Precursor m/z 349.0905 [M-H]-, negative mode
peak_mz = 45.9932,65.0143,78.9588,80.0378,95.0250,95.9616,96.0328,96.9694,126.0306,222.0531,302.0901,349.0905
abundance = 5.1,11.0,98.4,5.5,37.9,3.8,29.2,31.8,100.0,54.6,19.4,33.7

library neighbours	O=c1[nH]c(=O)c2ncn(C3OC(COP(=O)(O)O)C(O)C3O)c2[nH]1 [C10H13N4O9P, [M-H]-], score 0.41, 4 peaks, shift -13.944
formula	C11H19N4O7P
precursor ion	C11H18N4O7P-
smiles	Cc1ncc([N+](=O)[O-])n1CC(CN1CCOCC1)OP(=O)(O)O
name	Dextrorotation nimorazole phosphate ester
instrument	Orbitrap ID-X, MSn scans merged into one pseudo-MS2
collision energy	NCE 20/30/40/60 merged
